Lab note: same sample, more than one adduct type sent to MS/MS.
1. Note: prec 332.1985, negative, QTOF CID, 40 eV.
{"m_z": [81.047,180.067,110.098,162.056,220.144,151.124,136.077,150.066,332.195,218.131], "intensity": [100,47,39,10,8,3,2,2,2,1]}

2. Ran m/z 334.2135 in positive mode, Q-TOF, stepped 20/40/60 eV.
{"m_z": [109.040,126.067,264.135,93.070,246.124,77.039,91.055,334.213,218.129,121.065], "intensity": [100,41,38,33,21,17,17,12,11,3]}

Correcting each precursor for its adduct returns 333.2058 from 332.1985 as [M-H]-, 333.2062 from 334.2135 as [M+H]+.
Formula	C18H27N3O3
Fragments	from the [M-H]- precursor, 220.144 C12H18N3O-; 180.067 C9H10NO3-; 162.056 C9H8NO2-; 110.098 C7H12N-; 81.047 C4H5N2-
Name	6-[3-methyl-1-(pentan-3-yl)-1H-pyrazole-5-amido]bicyclo[3.2.0]heptane-3-carboxylic acid
Smiles	CCC(CC)n1nc(C)cc1C(=O)NC1CC2CC(C(=O)O)CC21
